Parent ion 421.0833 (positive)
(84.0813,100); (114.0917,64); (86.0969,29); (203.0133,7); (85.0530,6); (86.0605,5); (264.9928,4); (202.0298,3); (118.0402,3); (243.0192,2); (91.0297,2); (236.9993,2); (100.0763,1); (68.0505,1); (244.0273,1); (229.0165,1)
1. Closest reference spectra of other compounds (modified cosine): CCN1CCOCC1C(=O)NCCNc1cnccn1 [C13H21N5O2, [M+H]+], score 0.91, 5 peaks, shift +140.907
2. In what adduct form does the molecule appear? [M+H]+
3. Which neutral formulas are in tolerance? C16H27Cl2FO3S2 (-0.6 ppm), C19H18Cl2N4O3 (+1.0 ppm), C9H21Cl2F3N6O3S (+8.4 ppm); 282 CHNOPSFCl formulas within 10 ppm
4. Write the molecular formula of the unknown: C19H18Cl2N4O3
5. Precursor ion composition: C19H19Cl2N4O3+
6. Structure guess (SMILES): CCN1CCOC(c2nc(-c3ccc(Oc4cccc(Cl)c4Cl)nc3)no2)C1
7. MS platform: Bruker timsTOF Pro 2
8. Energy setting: 60 eV
9. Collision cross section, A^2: 214.0
